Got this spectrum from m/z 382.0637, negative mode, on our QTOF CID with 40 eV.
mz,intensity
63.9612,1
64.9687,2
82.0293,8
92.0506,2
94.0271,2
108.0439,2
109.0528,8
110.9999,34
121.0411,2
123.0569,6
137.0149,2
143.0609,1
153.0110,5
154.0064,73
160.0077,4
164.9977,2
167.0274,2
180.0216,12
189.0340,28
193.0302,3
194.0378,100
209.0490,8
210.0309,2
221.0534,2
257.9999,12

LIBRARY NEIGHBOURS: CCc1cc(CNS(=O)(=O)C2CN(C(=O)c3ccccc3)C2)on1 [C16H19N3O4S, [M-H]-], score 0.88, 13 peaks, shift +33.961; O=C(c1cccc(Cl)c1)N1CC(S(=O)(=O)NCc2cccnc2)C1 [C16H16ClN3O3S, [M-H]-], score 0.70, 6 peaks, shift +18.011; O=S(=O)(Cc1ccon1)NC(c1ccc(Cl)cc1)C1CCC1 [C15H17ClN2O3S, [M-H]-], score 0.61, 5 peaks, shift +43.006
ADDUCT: [M-H]-
FORMULA: C16H18ClN3O4S
SMILES: CCc1cc(CNS(=O)(=O)C2CN(C(=O)c3cccc(Cl)c3)C2)on1
